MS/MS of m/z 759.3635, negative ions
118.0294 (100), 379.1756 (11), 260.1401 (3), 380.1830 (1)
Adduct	[2M-H]-
Formula	C21H24N4O3
Smiles	CC1Cc2c(C(=O)N3CCC(Oc4cccc(C#N)c4)CC3)n[nH]c2C(C)O1
Instrument	Bruker timsTOF Pro 2
Collision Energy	60 eV
Ccs	284.9
